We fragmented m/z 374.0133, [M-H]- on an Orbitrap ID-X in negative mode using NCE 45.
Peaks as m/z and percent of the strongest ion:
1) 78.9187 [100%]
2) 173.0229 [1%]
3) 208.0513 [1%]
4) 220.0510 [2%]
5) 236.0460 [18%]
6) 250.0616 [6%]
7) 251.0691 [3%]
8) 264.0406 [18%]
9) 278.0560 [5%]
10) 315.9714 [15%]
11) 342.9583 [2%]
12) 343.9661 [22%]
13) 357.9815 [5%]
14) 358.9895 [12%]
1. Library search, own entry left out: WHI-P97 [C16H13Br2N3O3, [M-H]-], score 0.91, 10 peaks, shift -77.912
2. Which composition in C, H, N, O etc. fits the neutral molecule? C16H14BrN3O3
3. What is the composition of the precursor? C16H13BrN3O3-
4. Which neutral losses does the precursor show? CH3 (a methyl radical) to 358.9895
5. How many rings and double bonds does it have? 11
6. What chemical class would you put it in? Benzodiazines
7. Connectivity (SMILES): COc1cc2ncnc(Nc3ccc(O)c(Br)c3)c2cc1OC
8. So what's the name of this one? WHI-P154
